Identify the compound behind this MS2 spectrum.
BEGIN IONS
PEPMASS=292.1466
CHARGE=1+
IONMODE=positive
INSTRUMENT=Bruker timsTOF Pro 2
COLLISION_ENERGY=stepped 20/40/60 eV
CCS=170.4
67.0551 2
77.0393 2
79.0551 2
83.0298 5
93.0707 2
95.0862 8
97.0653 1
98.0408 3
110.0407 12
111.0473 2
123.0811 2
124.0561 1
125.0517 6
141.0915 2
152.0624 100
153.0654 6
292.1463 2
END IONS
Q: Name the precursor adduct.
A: [M+H]+
Q: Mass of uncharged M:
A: 291.1383
Q: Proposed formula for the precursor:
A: C15H19FN3O2+
Q: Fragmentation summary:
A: 152.0624 C7H7FN3+; 95.0862 C7H11+
Q: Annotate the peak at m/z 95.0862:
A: C7H11+
Q: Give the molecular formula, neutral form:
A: C15H18FN3O2
Q: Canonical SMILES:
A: O=C(CCC1CCOCC1)Nc1n[nH]c2cc(F)ccc12
